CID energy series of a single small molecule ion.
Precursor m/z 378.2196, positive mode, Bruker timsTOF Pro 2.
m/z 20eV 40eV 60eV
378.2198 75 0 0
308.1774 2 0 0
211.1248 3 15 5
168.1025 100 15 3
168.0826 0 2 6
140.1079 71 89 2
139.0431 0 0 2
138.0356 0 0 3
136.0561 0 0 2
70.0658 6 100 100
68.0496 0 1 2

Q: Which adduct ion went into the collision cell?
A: [M+H]+
Q: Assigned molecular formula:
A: C20H28FN3O3
Q: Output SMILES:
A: C(=O)(C(C)C)N1CCCC1C(=O)N1CCN(c2ccc(F)cc2OC)CC1
